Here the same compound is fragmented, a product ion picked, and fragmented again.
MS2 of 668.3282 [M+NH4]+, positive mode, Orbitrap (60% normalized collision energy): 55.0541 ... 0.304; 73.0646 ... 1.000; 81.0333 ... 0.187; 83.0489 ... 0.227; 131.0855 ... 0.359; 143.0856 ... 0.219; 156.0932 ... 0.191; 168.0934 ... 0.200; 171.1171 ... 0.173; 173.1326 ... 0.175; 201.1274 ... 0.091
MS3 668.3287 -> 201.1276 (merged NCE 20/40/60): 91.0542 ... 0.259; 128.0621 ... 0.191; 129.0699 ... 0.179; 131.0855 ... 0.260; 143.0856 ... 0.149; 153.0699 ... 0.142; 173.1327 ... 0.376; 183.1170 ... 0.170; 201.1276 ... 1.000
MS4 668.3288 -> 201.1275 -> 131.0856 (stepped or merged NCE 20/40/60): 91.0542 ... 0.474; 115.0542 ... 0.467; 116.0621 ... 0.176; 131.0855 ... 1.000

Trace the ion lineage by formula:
C33H50NO13+ -(C19H33NO12)-> C14H17O+ -(C4H6O)-> C10H11+
{"formula": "C33H46O13", "np_class": "Terpenoids / Diterpenoids / Colensane and Clerodane diterpenoids", "smiles": "CCC(C)(OC(C)=O)C(=O)OC1C(OC(C)=O)CC2C(C)(C3CC4C=COC4O3)C(C)CC(OC(C)=O)C2(COC(C)=O)C12CO2", "name": "Clerodendrin b acetate", "reported_from": "Volkameria inermis"}
